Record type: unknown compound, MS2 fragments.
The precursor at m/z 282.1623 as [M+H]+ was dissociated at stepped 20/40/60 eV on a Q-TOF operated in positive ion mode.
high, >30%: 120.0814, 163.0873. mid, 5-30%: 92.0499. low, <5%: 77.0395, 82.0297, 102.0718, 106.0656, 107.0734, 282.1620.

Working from [M+H]+: M = 282.1623 - 1.0073 = 281.1550 Da.
Of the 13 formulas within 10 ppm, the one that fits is C14H20FN3O2 (+3.8 ppm, RDBE 6).
Key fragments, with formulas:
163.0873 C6H12FN2O2+, loss of C8H9N
120.0814 C5H11FNO+, loss of C9H10N2O
107.0734 C7H9N+, loss of C7H12FN2O2
92.0499 C6H6N+, loss of C8H15FN2O2
Portions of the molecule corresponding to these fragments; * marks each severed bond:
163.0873 *NC(=O)N1CC(F)CC1CO
120.0814 *N1CC(F)CC1CO
107.0734 *Cc1ccc(C)cn1
92.0499 *c1ccc(C)cn1
Result: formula C14H20FN3O2, SMILES Cc1ccc(CCNC(=O)N2CC(F)CC2CO)nc1
